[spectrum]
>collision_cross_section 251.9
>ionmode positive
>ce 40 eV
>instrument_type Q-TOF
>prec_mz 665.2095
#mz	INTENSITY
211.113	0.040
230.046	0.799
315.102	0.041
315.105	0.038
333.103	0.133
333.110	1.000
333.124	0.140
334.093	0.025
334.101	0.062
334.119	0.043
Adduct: [2M+H]+. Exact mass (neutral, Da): 332.1008. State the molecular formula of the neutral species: C16H16N2O6. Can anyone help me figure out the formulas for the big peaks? 230.046 C12H8NO4+. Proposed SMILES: C(CN(C)C(=O)c1ncoc1-c1ccc2c(c1)OCCO2)C(=O)O. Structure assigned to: 3-{1-[5-(2,3-dihydro-1,4-benzodioxin-6-yl)-1,3-oxazol-4-yl]-N-methylformamido}propanoic acid.
